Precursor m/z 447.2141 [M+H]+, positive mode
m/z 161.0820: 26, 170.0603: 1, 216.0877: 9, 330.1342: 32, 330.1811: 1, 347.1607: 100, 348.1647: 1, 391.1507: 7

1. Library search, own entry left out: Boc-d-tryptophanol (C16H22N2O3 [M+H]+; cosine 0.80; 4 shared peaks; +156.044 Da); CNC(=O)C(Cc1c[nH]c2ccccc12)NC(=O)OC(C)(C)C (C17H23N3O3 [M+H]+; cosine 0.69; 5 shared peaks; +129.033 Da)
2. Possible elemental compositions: C24H26N6O3 (+0.4 ppm), C21H32F6OS (-2.2 ppm), C26H35ClO2S (+4.9 ppm); 84 CHNOPSFCl formulas within 5 ppm
3. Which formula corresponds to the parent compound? C24H26N6O3
4. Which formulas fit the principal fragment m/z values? 391.1507 C20H19N6O3+, 347.1607 C19H19N6O+, 330.1342 C19H16N5O+, 216.0877 C10H10N5O+, 161.0820 C8H9N4+
5. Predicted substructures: amide; carbamate; benzene ring; indole; pyrimidine
6. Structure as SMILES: CC(C)(C)OC(=O)NC(Cc1c[nH]c2ccccc12)C(=O)NNc1ncnc2ccccc12
7. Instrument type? Orbitrap ID-X
8. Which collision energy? NCE 20
